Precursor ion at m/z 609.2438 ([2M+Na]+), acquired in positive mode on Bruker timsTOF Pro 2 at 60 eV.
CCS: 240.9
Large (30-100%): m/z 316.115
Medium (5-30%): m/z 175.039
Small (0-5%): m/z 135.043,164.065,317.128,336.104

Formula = C15H19NO5
Fragments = 316.115 C15H19NNaO5+, 175.039 C10H7O3+, 135.043 C6H8NaO2+
Groups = carboxylic acid, amide, methoxy, benzene ring
Smiles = COc1ccccc1C(=O)NCC1(C(=O)O)CCOCC1
